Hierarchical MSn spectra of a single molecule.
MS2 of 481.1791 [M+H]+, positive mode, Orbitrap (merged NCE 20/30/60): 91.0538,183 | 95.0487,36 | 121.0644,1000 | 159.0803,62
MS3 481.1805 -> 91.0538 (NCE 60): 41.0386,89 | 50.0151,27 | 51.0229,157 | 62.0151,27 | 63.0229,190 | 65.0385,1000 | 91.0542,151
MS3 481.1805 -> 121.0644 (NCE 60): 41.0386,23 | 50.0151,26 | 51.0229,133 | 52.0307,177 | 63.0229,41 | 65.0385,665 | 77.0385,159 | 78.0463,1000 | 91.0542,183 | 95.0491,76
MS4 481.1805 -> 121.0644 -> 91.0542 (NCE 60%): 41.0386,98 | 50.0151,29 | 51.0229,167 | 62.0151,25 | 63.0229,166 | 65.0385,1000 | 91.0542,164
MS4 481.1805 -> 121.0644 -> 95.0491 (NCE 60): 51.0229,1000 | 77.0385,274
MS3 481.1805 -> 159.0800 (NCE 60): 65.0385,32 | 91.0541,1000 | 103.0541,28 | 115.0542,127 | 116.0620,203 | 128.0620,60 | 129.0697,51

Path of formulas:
C26H29N2O5S+ -(C19H22N2O5S)-> C7H7+
C26H29N2O5S+ -(C18H20N2O4S)-> C8H9O+ -(CH2O)-> C7H7+
C26H29N2O5S+ -(C18H20N2O4S)-> C8H9O+ -(C2H2)-> C6H7O+
C26H29N2O5S+ -(C15H18N2O4S)-> C11H11O+
Which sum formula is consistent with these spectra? C26H28N2O5S
Enter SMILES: COc1cccc(CN(C(=O)c2cc(-c3ccc4c(c3)CCCC4)on2)C2CCS(=O)(=O)C2)c1
